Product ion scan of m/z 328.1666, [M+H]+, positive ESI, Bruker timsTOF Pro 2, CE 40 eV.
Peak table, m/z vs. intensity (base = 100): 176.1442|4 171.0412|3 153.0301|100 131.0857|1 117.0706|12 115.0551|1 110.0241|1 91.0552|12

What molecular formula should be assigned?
C18H21N3O3
Connectivity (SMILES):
Cn1cc(C(=O)N2CCCC2CCc2ccccc2)c(=O)[nH]c1=O
